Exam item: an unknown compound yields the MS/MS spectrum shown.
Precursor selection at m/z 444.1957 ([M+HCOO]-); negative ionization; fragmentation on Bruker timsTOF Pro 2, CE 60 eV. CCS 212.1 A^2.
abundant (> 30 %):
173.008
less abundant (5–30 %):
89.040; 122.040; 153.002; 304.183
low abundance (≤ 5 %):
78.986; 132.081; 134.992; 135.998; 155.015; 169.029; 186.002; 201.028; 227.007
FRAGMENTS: 304.183 C17H23FN3O-; 173.008 C7H6FO2S-; 153.002 C7H5O2S-
FORMULA: C19H30FN3O3S
RDBE: 6
GROUPS: tertiary amine; urea; benzene ring; piperidine; aryl fluoride
SMILES: CC(NC(=O)NC1CCN(C(C)(C)C)CC1)c1ccc(S(C)(=O)=O)c(F)c1
